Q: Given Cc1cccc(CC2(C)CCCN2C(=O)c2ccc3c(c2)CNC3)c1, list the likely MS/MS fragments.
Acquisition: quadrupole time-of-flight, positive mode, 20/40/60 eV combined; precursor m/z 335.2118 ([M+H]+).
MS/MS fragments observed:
- 91.055(11) = C7H7+
- 105.071(13) = C8H9+
- 117.058(16) = C8H7N+
- 118.066(13) = C8H8N+
- 144.045(6) = C9H6NO+
- 146.061(100) = C9H8NO+
- 335.212(68) = C22H27N2O+
CCS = 183.3
